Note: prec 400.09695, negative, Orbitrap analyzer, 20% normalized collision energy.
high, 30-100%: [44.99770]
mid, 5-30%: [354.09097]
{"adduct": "[M+HCOO]-", "neutral_mass": "355.0991", "candidate_formulas": "C18H17N3O3S (-0.9 ppm), C13H20F2NO6P (-2.5 ppm), C11H14FN9O2S (+3.5 ppm); 46 CHNOPSFCl formulas within 5 ppm", "formula": "C18H17N3O3S", "fragments": "354.09097 C18H16N3O3S-", "smiles": "CNC(=O)c1ccc(S(=O)(=O)N(C)c2cccc3cccnc23)cc1"}
